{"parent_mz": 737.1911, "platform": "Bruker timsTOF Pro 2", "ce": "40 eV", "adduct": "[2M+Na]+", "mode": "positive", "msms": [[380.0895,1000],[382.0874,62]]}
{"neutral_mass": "357.0993", "formula": "C17H16ClN5O2"}
